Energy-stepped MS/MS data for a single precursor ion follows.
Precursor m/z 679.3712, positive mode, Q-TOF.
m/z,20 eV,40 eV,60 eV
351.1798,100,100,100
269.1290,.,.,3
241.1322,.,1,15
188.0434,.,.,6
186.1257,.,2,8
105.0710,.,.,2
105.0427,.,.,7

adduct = [2M+Na]+
fragments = 351.1798 C18H24N4NaO2+; 241.1322 C13H18N2NaO+
formula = C18H24N4O2
smiles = CCCN(Cc1ccc(C)cc1)C(=O)NCc1nc(C2CC2)no1
